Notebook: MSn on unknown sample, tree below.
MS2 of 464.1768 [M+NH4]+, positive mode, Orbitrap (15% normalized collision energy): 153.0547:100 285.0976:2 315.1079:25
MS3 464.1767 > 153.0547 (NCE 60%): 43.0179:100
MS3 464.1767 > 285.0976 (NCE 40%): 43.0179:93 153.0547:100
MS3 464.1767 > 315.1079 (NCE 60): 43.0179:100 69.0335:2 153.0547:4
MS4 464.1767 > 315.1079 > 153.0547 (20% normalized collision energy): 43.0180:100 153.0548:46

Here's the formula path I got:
C19H30NO12+ -(C11H21NO9)-> C8H9O3+
C19H30NO12+ -(C6H13NO5)-> C13H17O7+
C19H30NO12+ -(C5H11NO4)-> C14H19O8+ -(C6H10O5)-> C8H9O3+
FORMULA: C19H26O12
SMILES: OC1C(O)C(CO)OC1(CO)OC1C(Oc2ccc(C(C)=O)cc2O)OCC(O)C1O
